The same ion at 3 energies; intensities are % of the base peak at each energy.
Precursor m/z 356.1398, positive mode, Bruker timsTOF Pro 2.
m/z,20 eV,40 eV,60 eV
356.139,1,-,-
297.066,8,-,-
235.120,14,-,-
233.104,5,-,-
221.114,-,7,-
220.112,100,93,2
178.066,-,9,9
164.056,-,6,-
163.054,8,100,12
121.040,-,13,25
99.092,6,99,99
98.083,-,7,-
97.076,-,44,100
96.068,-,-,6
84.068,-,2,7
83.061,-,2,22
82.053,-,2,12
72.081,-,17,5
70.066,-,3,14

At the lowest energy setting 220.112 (C8H18N3O2S+) is the base peak; at the highest, 97.076 (C5H9N2+) is.
{"adduct": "[M+H]+", "fragments": "235.120 C11H15N4O2+; 220.112 C8H18N3O2S+; 121.040 C6H5N2O+; 99.092 C5H11N2+; 97.076 C5H9N2+; 83.061 C4H7N2+; 82.053 C4H6N2+; 72.081 C4H10N+", "formula": "C14H21N5O4S", "smiles": "CC(C)NS(=O)(=O)N1CCN(Cc2nc(-c3ccco3)no2)CC1"}
